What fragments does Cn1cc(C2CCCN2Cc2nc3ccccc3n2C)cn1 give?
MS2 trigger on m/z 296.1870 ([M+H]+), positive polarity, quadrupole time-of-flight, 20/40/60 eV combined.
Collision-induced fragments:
>30%:
95.061 [C5H7N2+]; 133.077 [C8H9N2+]; 145.077 [C9H9N2+]; 164.119 [C9H14N3+]; 296.188 [C17H22N5+]
5-30%:
77.039 [C6H5+]; 92.050 [C6H6N+]; 135.092 [C8H11N2+]; 214.135 [C13H16N3+]
<5%:
94.065 [C6H8N+]; 103.042 [C7H5N+]; 108.081 [C7H10N+]; 117.057 [C8H7N+]; 118.065 [C8H8N+]; 119.062 [C7H7N2+]; 128.050 [C9H6N+]
Ion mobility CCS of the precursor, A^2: 166.5
